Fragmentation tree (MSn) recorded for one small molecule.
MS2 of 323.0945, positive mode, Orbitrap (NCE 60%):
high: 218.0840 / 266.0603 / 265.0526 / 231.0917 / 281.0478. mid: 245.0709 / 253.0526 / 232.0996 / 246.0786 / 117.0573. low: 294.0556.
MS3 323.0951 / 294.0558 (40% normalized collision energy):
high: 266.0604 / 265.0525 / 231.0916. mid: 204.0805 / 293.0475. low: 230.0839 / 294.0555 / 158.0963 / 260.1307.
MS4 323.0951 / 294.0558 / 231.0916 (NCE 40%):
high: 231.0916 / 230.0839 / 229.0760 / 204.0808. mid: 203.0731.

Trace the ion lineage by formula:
C19H16ClN2O+, minus C2H5 gives C17H11ClN2O+, minus CClO gives C16H11N2+
{"adduct": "[M+H-H2O]+", "formula": "C19H17ClN2O2", "smiles": "CCCN1C(=O)C(O)(c2c[nH]c3ccccc23)c2cc(Cl)ccc21"}
